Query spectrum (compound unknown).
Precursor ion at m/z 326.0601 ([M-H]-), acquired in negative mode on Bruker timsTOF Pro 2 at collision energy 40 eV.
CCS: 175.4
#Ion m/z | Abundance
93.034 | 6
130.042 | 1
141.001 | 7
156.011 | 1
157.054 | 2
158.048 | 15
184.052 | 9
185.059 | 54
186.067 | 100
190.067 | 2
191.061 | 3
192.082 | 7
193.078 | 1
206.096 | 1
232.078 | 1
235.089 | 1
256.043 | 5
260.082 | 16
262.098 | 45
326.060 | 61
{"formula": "C16H13N3O3S", "smiles": "c1c(NS(=O)(=O)c2ccccc2)cccc1-c1ccc(=O)[nH]n1", "name": "N-[3-(6-oxo-1,6-dihydropyridazin-3-yl)phenyl]benzenesulfonamide"}
